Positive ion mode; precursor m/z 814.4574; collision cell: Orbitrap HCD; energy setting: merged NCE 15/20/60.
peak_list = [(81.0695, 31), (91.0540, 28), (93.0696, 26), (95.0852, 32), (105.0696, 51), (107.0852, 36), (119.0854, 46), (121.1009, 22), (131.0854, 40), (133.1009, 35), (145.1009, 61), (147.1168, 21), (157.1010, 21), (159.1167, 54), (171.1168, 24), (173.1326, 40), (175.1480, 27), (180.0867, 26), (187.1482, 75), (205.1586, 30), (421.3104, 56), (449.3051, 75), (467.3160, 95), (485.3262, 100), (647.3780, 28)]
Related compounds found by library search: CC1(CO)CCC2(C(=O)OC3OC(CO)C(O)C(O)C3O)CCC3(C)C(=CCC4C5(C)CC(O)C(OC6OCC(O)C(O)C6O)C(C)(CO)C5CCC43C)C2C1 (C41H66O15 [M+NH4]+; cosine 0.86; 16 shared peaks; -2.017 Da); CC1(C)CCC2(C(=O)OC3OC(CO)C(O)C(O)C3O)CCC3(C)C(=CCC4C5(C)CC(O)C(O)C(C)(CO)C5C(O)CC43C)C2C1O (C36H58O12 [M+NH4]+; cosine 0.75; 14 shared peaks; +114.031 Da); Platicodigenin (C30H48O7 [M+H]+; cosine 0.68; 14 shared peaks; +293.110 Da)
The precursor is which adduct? [M+NH4]+
Based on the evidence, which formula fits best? C41H64O15
The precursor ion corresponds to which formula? C41H68NO15+
m/z 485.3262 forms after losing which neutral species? C11H23NO10
Molecule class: Lipids and lipid-like molecules > Prenol lipids > Terpene glycosides
Annotated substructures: ester; aldehyde; alcohol; glycoside
Please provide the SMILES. CC1(C=O)CCC2(C(=O)OC3OC(CO)C(O)C(O)C3O)CCC3(C)C(=CCC4C5(C)CC(O)C(OC6OCC(O)C(O)C6O)C(C)(CO)C5CCC43C)C2C1
